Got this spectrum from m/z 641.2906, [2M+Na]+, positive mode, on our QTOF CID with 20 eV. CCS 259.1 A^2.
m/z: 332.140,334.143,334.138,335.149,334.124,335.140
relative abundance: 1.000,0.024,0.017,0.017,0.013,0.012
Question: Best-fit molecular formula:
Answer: C15H23N3O2S
